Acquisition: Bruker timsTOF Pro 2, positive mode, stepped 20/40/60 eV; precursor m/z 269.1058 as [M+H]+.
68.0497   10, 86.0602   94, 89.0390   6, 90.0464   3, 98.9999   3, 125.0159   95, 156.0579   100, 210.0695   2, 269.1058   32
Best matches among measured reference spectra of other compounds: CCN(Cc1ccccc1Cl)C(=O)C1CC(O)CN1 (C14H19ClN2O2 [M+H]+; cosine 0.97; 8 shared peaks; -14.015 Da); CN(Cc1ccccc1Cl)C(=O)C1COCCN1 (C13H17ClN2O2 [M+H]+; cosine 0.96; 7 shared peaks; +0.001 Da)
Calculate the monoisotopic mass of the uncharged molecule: 268.0979
Molecular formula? C13H17ClN2O2
What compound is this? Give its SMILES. CN(Cc1ccccc1Cl)C(=O)C1CC(O)CN1
